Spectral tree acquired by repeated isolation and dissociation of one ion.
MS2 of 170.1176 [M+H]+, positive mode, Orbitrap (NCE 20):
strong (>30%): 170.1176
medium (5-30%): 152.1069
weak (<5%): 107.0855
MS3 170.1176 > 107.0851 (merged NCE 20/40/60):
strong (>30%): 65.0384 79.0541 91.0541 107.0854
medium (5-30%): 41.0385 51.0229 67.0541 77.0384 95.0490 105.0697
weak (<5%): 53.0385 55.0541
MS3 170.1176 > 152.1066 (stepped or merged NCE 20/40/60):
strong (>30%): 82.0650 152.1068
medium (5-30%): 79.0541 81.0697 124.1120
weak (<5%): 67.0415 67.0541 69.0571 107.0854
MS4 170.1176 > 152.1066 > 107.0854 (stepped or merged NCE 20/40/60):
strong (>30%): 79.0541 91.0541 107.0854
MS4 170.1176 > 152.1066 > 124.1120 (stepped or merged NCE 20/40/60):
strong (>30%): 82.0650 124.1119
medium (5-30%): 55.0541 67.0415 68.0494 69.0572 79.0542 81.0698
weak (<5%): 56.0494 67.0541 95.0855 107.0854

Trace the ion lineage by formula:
C9H16NO2+ -(CH5NO2)-> C8H11+
C9H16NO2+ -(H2O)-> C9H14NO+ -(CH3NO)-> C8H11+
C9H16NO2+ -(H2O)-> C9H14NO+ -(CO)-> C8H14N+
1. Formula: C9H15NO2
2. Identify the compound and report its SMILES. O=C(O)C1CCC2CCNC2C1
